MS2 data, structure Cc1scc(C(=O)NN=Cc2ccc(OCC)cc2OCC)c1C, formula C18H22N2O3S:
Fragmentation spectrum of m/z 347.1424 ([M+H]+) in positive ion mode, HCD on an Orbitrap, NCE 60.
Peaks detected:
m=58.9947;h=4,m=80.0492;h=5,m=81.0332;h=17,
m=109.0281;h=12,m=109.0645;h=5,m=111.0261;h=11,
m=113.0417;h=18,m=123.0438;h=13,m=127.0388;h=5,
m=135.0313;h=10,m=136.0392;h=66,m=137.0470;h=5,
m=137.0596;h=5,m=139.0211;h=100,m=149.0472;h=4,
m=164.0707;h=18
